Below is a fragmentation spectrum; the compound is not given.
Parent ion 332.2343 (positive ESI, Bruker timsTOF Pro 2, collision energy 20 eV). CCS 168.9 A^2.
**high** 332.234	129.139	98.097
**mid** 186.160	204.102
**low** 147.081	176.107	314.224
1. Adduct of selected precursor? [M+H]+
2. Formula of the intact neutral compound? C19H29N3O2
3. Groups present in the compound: amide, secondary amine, benzene ring, piperidine
4. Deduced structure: C(=O)(CNC(=O)CCc1ccc(C)cc1)N1CCC(CNC)CC1
5. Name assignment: N-(2-{4-[(methylamino)methyl]piperidin-1-yl}-2-oxoethyl)-3-(4-methylphenyl)propanamide
